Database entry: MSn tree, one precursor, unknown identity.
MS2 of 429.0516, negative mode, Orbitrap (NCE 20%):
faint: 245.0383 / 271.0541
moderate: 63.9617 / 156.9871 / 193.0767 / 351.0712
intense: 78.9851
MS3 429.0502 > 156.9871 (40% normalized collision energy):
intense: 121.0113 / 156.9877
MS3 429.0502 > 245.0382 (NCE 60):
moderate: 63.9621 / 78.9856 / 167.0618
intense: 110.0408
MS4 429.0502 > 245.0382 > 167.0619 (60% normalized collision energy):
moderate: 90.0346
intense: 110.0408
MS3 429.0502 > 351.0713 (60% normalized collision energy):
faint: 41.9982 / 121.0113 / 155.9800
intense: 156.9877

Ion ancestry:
C18H19ClFN2O3S2- -(CH2O2S)-> C17H17ClFN2OS-
What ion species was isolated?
[M-H]-
Proposed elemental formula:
C18H20ClFN2O3S2
Resolved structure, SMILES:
CS(=O)(=O)N(CC(=O)NCCSCc1cccc(Cl)c1)c1ccc(F)cc1
Substance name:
N-{2-[(3-chlorobenzyl)sulfanyl]ethyl}-2-[4-fluoro(methylsulfonyl)anilino]acetamide
